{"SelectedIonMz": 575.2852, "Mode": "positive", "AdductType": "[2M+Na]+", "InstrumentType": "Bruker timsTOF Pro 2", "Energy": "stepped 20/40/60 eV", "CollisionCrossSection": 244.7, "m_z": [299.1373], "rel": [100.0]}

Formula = C15H20N2O3
Fragments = 299.1373 C15H20N2NaO3+
